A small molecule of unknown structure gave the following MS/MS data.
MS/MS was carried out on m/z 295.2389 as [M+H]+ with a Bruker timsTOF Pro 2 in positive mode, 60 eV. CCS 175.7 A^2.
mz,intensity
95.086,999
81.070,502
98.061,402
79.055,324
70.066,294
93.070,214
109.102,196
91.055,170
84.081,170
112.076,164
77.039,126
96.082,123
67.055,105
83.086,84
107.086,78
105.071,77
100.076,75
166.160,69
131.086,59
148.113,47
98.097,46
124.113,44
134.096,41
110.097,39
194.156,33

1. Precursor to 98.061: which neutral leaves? C12H23NO
2. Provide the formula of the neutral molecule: C17H30N2O2
3. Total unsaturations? 4
4. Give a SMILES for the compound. O=C(NC1CCOCC1)N1CCCC1CC1CCCCC1
